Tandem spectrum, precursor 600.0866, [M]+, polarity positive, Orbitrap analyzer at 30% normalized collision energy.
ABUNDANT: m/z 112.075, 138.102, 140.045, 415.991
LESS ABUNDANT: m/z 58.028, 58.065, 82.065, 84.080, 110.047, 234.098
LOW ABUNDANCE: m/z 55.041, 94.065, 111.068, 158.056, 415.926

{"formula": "C24H24BrClN9O3+", "groups": "amide, quaternary ammonium, aniline nitrogen, nitro, benzene ring, pyridine, imidazole", "smiles": "Cn1cnc([N+](=O)[O-])c1C[N+](C)(C)CC=CC(=O)Nc1cc2c(Nc3ccc(Cl)c(Br)c3)ncnc2cn1", "name": "Tarloxotinib"}
